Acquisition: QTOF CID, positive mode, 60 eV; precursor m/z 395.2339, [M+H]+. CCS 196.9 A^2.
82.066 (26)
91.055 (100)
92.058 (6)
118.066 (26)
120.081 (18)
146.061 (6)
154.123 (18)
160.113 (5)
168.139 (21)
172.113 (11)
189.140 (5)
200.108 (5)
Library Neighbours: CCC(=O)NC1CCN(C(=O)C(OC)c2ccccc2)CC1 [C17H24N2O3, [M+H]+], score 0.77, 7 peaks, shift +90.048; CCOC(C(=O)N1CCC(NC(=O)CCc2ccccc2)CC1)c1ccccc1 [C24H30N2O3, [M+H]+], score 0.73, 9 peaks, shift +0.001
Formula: C24H30N2O3
Precursor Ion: C24H31N2O3+
Smiles: CCCCC(=O)NC1CCN(C(=O)C(Oc2ccccc2)c2ccccc2)CC1
Name: N-[1-(2-phenoxy-2-phenylacetyl)piperidin-4-yl]pentanamide
